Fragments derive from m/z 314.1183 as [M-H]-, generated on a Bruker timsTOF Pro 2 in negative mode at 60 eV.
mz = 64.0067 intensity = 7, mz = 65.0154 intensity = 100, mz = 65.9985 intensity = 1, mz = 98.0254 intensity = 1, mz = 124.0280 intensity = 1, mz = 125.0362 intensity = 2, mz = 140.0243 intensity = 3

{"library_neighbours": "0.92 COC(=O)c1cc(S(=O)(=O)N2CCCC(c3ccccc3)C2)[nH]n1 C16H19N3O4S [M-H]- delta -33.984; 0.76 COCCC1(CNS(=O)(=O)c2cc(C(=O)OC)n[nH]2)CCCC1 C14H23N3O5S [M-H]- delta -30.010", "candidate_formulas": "C13H21N3O4S (+0.9 ppm), C14H14FN7O (+3.8 ppm), C14H22FN3S2 (+5.3 ppm), C14H22NO5P (+6.4 ppm), C19H16F3N (+6.6 ppm); 46 CHNOPSFCl formulas within 10 ppm", "formula": "C13H21N3O4S", "rdbe": "5", "smiles": "CCN(C1CCCCC1)S(=O)(=O)c1cc(C(=O)OC)n[nH]1", "name": "methyl 5-[cyclohexyl(ethyl)sulfamoyl]-1H-pyrazole-3-carboxylate"}
